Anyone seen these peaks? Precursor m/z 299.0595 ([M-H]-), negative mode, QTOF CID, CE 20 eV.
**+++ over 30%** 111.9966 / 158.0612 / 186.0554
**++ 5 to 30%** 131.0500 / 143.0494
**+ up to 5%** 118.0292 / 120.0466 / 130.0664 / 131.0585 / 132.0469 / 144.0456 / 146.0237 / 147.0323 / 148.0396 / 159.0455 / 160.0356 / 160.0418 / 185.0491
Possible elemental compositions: C16H13ClN2O2 (+0.7 ppm), C15H13N2O3P (+1.3 ppm), C11H14Cl2N6 (+3.6 ppm), C10H13F4N2O2P (+5.7 ppm), C14H9F5N2 (-6.0 ppm); 56 CHNOPSFCl formulas within 10 ppm. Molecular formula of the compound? C16H13ClN2O2. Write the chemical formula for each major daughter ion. 186.0554 C11H8NO2-, 158.0612 C10H8NO-, 143.0494 C10H7O-, 131.0500 C9H7O-, 111.9966 C5H3ClN-. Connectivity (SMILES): C#CCOc1cccc(CNC(=O)c2ccncc2Cl)c1.
